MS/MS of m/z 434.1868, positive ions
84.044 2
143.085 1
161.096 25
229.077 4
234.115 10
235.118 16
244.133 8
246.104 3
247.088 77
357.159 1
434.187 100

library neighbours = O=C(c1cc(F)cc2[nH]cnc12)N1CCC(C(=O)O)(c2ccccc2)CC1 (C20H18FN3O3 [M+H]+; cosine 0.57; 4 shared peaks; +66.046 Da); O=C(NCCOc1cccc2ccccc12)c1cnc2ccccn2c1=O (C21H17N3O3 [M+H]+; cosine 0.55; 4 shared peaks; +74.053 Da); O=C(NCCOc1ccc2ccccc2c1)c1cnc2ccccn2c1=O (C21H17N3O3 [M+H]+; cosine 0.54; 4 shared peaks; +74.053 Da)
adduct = [M+H]+
candidate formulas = C20H25ClFN7O (+0.5 ppm), C25H24FN3O3 (-1.5 ppm), C11H29FN9O4PS (+2.4 ppm), C18H29F2N5OS2 (+3.2 ppm); 76 CHNOPSFCl formulas within 5 ppm
formula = C25H24FN3O3
fragments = 244.133 C15H18NO2+, 229.077 C13H10FN2O+, 161.096 C11H13O+
rdbe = 15
smiles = O=C(N1CC(n2nc(-c3cccc(F)c3)ccc2=O)C1)C1(c2ccccc2)CCOCC1
instrument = Orbitrap ID-X
collision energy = NCE 20%
